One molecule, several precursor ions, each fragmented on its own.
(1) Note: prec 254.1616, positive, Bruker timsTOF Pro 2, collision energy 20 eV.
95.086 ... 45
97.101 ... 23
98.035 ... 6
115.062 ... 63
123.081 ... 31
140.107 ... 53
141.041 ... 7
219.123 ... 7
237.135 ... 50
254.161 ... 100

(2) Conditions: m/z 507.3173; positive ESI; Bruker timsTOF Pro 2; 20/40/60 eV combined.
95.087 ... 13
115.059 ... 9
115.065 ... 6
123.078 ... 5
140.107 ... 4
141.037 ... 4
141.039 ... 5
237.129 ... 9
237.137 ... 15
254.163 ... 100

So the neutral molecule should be 253.1543 from 254.1616 as [M+H]+; 253.1550 from 507.3173 as [2M+H]+.
Question: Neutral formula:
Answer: C11H19N5O2
Question: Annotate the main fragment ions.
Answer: from the [2M+H]+ precursor, 254.163 C11H20N5O2+, 237.137 C11H17N4O2+, 141.039 C4H5N4O2+, 140.107 C8H14NO+, 95.087 C7H11+
Question: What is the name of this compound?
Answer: 2-amino-2-methyl-N-[(5-oxo-4,5-dihydro-1H-1,2,4-triazol-3-yl)methyl]cyclohexane-1-carboxamide
Question: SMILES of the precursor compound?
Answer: n1[nH]c(=O)[nH]c1CNC(=O)C1CCCCC1(C)N
